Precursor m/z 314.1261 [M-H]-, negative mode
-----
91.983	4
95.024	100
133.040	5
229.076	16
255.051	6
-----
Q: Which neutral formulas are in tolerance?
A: C15H17N5O3 (+0.8 ppm), C8H23ClN7O2P (-1.8 ppm), C15H22FNO3S (+9.3 ppm), C13H24F3NS2 (+10.0 ppm); 36 CHNOPSFCl formulas within 10 ppm
Q: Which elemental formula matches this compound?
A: C15H17N5O3
Q: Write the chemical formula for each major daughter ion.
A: 255.051 C12H7N4O3-; 133.040 C7H5N2O-; 95.024 C4H3N2O-
Q: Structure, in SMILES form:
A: CC(C)NC(=O)Nc1cccc(NC(=O)c2ccc(=O)[nH]n2)c1
Q: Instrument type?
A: Bruker timsTOF Pro 2
Q: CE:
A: 40 eV
Q: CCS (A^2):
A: 182.3
